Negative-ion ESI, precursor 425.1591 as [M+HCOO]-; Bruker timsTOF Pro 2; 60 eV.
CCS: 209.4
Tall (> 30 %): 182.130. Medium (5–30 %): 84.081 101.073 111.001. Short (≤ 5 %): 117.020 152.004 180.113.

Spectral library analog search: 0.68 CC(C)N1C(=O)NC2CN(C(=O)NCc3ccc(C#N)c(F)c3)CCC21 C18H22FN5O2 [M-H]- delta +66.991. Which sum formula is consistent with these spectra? C18H25ClN4O3. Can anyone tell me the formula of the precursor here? C19H26ClN4O5-. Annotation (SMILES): COc1ccc(Cl)cc1CNC(=O)N1CCC2C(C1)NC(=O)N2C(C)C.
